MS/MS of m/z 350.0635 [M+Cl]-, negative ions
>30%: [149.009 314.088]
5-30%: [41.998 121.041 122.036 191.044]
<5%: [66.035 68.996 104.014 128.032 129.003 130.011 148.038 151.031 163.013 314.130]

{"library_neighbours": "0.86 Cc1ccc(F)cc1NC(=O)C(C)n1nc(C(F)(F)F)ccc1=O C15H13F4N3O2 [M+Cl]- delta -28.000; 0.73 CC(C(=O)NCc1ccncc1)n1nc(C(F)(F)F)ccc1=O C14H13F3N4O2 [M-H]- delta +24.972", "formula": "C12H12F3N5O2", "fragments": "314.088 C12H11F3N5O2-; 191.044 C7H6F3N2O-; 122.036 C5H4N3O-; 121.041 C6H5N2O-; 41.998 CNO-", "smiles": "FC(F)(F)c1ccc(=O)n(C(C)C(=O)Nc2cc(C)[nH]n2)n1", "instrument": "Orbitrap ID-X, MSn scans merged into one pseudo-MS2", "collision_energy": "merged NCE 15/20/40/60"}
